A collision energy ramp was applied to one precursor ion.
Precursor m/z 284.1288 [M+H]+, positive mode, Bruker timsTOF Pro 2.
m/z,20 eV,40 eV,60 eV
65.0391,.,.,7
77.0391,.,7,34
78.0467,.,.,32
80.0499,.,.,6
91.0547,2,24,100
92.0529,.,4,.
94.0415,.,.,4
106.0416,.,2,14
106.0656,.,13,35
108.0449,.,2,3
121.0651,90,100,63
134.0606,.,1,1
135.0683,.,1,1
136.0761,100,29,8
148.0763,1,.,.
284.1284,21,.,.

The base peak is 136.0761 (C8H10NO+) when the collision energy is low and 91.0547 (C7H7+) when it is high.
1. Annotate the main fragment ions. 136.0761 C8H10NO+, 121.0651 C8H9O+, 106.0656 C7H8N+, 106.0416 C7H6O+, 91.0547 C7H7+, 78.0467 C6H6+, 77.0391 C6H5+
2. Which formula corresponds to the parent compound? C17H17NO3
3. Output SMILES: COc1cccc(CC(=O)N2CCOc3ccccc32)c1
